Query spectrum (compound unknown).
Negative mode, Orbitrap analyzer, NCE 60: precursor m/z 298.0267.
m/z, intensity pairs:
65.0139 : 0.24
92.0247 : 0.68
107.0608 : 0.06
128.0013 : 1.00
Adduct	[M+Cl]-
Formula	C11H10ClN5O
Smiles	Cc1ccc(NC(=O)Nc2cncc(Cl)n2)cn1
